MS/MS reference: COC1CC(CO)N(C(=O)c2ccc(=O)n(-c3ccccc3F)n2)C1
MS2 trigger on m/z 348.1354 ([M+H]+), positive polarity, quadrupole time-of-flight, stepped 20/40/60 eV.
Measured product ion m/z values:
**+++ (30-100%)** 348.1356 [C17H19FN3O4+]; 330.1253 [C17H17FN3O3+]; 217.0414 [C11H6FN2O2+]; 133.0457; 123.0359; 114.0922 [C6H12NO+]; 95.0299 [C6H4F+]
**++ (5-30%)** 316.1096 [C16H15FN3O3+]; 298.0990 [C16H13FN3O2+]; 290.0943 [C14H13FN3O3+]; 189.0467 [C10H6FN2O+]; 83.0302; 82.0663 [C5H8N+]; 75.0240
**+ (0-5%)** 161.0513 [C9H6FN2+]; 80.0503
CCS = 180.1
